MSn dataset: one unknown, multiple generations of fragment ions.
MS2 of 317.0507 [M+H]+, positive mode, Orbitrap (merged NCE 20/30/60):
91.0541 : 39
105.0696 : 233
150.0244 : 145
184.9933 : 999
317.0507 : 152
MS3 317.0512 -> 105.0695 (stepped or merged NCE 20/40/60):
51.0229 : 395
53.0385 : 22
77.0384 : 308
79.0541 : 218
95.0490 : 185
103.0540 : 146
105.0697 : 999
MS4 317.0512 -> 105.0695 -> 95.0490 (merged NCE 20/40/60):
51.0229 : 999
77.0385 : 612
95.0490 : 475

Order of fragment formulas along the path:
C16H14ClN2OS+ -(C8H5ClN2OS)-> C8H9+
Question: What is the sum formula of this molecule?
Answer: C16H13ClN2OS
Question: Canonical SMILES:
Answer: O=C(CCc1ccccc1)Nc1nc2ccc(Cl)cc2s1
